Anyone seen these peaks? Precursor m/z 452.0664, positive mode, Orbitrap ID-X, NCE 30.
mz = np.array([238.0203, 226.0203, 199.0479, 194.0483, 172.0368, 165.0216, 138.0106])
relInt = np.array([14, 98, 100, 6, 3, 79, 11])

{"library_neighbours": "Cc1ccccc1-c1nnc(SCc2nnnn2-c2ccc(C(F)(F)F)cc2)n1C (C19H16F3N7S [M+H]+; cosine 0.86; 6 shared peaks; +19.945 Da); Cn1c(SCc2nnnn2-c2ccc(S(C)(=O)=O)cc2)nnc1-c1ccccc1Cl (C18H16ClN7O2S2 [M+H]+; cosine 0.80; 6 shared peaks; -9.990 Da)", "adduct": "[M+H]+", "formula": "C18H13ClF3N7S", "precursor_ion": "C18H14ClF3N7S+", "fragments": "238.0203 C10H9ClN3S+, 226.0203 C9H9ClN3S+, 194.0483 C9H9ClN3+", "smiles": "Cn1c(SCc2nnnn2-c2ccc(C(F)(F)F)cc2)nnc1-c1ccccc1Cl"}
